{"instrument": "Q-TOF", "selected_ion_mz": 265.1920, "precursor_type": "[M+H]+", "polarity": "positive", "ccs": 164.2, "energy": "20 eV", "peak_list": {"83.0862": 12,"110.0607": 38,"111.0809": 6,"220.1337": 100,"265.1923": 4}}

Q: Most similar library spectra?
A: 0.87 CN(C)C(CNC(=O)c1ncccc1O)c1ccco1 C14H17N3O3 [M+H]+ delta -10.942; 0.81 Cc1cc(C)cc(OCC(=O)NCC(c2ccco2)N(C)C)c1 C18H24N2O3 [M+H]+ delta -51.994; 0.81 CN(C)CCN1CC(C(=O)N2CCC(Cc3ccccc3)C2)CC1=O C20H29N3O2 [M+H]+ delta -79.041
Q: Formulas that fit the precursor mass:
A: C13H29O3P (-2.7 ppm), C14H29ClO2 (-3.3 ppm), C15H24N2O2 (+3.6 ppm), C12H28N2O2S (-9.2 ppm); 8 CHNOPSFCl formulas within 10 ppm
Q: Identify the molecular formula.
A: C15H24N2O2
Q: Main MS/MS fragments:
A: 220.1337 C13H18NO2+; 110.0607 C6H8NO+; 83.0862 C6H11+
Q: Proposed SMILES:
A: CN(C)C(CNC(=O)C1CCCCC1)c1ccco1
